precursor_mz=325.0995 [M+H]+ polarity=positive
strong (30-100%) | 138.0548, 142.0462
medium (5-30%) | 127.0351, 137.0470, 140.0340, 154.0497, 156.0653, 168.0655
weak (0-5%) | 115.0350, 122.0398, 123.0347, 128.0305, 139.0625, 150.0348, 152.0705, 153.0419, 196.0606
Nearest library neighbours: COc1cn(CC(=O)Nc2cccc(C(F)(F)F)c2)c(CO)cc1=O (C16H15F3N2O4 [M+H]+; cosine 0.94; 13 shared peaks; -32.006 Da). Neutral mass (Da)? 324.0922. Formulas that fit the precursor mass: C15H14F2N2O4 (+0.2 ppm), C18H13FN2O3 (+3.7 ppm), C16H10F2N6 (-3.9 ppm); 38 CHNOPSFCl formulas within 5 ppm. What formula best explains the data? C15H14F2N2O4. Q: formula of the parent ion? C15H15F2N2O4+. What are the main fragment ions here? 196.0606 C9H10NO4+, 168.0655 C8H10NO3+, 156.0653 C7H10NO3+, 154.0497 C7H8NO3+, 142.0462 C7H6F2N+, 140.0340 C6H6NO3+, 138.0548 C7H8NO2+, 137.0470 C7H7NO2+. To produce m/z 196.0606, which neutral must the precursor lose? C6H5F2N. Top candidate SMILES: COc1cn(CC(=O)Nc2ccc(F)cc2F)c(CO)cc1=O. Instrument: Orbitrap ID-X. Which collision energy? NCE 60%.
